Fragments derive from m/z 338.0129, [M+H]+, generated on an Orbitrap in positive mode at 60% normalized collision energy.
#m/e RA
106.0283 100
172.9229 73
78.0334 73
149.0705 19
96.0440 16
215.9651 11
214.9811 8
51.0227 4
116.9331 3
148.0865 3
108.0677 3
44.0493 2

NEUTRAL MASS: 337.0062
PRECURSOR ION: C13H13BrN3O3+
FRAGMENTS: 215.9651 C7H7BrNO2+, 214.9811 C7H8BrN2O+, 172.9229 C5H2BrO2+, 149.0705 C8H9N2O+, 106.0283 C6H4NO+, 96.0440 C5H6NO+, 78.0334 C5H4N+, 51.0227 C4H3+
FORMULA: C13H12BrN3O3
RDBE: 9
GROUPS: amide; pyridine; furan; aryl bromide
SMILES: O=C(NCCNC(=O)c1ccc(Br)o1)c1cccnc1
